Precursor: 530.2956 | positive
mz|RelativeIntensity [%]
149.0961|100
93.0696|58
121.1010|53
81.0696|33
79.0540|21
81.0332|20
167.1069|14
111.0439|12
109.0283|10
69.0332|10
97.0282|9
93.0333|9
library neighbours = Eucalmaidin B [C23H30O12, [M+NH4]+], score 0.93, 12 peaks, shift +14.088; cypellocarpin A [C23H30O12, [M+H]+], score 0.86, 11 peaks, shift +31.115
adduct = [M+NH4]+
candidate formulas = C18H41ClF3N6O3P (-0.1 ppm), C26H40O10 (-0.7 ppm), C20H42ClN6O5P (-4.9 ppm); 113 CHNOPSFCl formulas within 5 ppm
formula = C26H40O10
precursor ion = C26H44NO10+
fragments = 149.0961 C10H13O+; 121.1010 C9H13+; 93.0696 C7H9+; 81.0696 C6H9+; 79.0540 C6H7+
rdbe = 7
class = Saccharolipids
groups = ester; alcohol; glycoside
smiles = CC(C)(O)C1CC=C(C(=O)OCC2OC(OC(=O)C3=CCC(C(C)(C)O)CC3)C(O)C(O)C2O)CC1
name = Cuniloside B
main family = Myrtaceae
instrument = Orbitrap ID-X
collision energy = 60% (normalized)
